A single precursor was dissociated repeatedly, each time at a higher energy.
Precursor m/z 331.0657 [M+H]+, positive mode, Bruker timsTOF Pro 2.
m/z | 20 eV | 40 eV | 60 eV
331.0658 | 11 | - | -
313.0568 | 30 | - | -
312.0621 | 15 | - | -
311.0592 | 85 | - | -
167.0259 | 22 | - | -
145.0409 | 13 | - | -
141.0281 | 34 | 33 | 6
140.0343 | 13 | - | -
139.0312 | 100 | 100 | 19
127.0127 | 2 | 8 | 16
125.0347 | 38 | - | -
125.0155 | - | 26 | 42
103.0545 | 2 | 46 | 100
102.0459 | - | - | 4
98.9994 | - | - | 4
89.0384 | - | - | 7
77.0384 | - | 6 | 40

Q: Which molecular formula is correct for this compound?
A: C14H13ClF2N2O3
Q: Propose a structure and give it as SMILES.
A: Clc1ccccc1CCC(=O)Nc1c(OC(F)F)noc1C
Q: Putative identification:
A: 3-(2-chlorophenyl)-N-[3-(difluoromethoxy)-5-methyl-1,2-oxazol-4-yl]propanamide
